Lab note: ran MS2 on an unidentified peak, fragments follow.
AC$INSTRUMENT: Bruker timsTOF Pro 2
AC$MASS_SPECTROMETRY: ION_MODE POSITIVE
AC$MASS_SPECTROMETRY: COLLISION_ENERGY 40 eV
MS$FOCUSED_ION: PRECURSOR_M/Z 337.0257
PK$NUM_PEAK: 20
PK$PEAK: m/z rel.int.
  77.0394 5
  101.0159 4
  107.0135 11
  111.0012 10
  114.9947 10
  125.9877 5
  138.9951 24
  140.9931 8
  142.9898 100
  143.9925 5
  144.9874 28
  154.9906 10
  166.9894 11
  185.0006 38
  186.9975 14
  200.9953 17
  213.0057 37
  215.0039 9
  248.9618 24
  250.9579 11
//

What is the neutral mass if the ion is [M+H]+? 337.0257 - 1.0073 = 336.0184 Da.
formula_candidates=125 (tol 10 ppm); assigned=C11H13ClN2O6S; error=+0.4 ppm; rdbe=6
Sub-formulas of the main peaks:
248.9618 C8H6ClO5S+, loss of C3H8N2O
185.0006 C8H6ClO3+, loss of C3H8N2O3S
166.9894 C8H4ClO2+, loss of C3H10N2O4S
138.9951 C7H4ClO+, loss of C4H10N2O5S
77.0394 C6H5+, loss of C5H9ClN2O6S; phenyl
Annotation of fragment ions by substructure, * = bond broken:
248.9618 *S(=O)(=O)c1ccc(OCC(=O)O)c(Cl)c1
185.0006 *c1ccc(OCC(=O)O)c(Cl)c1
166.9894 *C(=O)COc1ccc(*)cc1Cl
138.9951 *COc1ccc(*)cc1Cl
Verdict: CN(CC(N)=O)S(=O)(=O)c1ccc(OCC(=O)O)c(Cl)c1 (formula C11H13ClN2O6S).
